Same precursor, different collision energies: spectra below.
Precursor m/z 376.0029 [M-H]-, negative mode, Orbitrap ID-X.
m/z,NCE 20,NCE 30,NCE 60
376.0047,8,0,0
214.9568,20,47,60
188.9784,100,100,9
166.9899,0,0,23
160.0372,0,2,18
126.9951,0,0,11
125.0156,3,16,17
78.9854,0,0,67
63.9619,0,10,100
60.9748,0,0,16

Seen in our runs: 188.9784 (C7H6ClO2S-) tops the low-energy scan, 63.9619 (O2S-) tops the high-energy scan.
FORMULA: C15H11ClF3NO3S
SMILES: O=C(CS(=O)(=O)c1ccc(Cl)cc1)Nc1ccc(C(F)(F)F)cc1
NAME: 2-(4-chlorobenzenesulfonyl)-N-[4-(trifluoromethyl)phenyl]acetamide
